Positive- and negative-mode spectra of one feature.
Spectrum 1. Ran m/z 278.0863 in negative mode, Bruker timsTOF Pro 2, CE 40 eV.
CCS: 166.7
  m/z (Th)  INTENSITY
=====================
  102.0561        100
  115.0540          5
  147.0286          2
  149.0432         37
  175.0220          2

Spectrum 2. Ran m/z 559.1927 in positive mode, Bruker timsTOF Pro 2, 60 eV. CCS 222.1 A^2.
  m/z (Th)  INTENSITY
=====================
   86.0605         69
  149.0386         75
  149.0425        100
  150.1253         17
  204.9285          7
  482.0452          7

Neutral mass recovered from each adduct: 279.0936 from 278.0863 as [M-H]-, 279.0927 from 559.1927 as [2M+H]+.
1. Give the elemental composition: C14H17NO3S
2. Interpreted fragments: from the [2M+H]+ precursor, 149.0425 C9H9S+; 86.0605 C4H8NO+
3. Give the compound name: 3-[(3,4-dihydro-1H-2-benzothiopyran-1-yl)formamido]-2-methylpropanoic acid
4. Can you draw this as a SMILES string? CC(CNC(=O)C1SCCc2ccccc21)C(=O)O
